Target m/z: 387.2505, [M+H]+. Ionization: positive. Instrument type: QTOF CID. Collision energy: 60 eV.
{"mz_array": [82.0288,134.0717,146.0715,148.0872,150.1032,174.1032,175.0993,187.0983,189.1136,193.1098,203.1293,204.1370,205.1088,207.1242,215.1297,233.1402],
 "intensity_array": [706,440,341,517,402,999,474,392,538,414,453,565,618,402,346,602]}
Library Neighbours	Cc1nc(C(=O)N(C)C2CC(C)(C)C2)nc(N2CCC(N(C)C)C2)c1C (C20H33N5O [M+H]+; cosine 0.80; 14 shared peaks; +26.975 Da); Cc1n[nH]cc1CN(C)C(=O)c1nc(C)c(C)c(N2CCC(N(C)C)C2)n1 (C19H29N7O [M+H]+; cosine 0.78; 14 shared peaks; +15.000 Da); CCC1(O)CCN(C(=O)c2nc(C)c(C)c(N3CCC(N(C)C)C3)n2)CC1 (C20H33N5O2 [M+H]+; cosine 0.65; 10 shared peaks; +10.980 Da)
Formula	C20H30N6O2
Fragments	205.1088 C10H13N4O+; 174.1032 C10H12N3+; 82.0288 C4H4NO+
Smiles	CCc1nocc1CN(C)C(=O)c1nc(C)c(C)c(N2CCC(N(C)C)C2)n1
